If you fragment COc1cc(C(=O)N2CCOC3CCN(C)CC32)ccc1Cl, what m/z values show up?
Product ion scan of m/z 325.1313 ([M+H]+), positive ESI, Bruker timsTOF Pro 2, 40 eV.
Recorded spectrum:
m/z (Th),I(rel)
77.039,4
96.081,7
111.001,4
125.987,4
141.011,19
169.006,100
212.049,11
Ion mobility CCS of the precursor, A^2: 182.0
